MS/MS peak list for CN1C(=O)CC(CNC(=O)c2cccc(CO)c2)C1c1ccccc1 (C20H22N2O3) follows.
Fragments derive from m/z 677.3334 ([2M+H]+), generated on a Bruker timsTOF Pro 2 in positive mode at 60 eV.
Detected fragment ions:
n mz Intensity annotation
1 91.055 14 C7H7+
2 119.050 73 C8H7O+
3 135.045 100 C8H7O2+
4 153.067 5 C7H9N2O2+
5 176.108 38 C11H14NO+
6 186.091 12
7 187.123 6 C12H15N2+
Collision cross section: 258.6
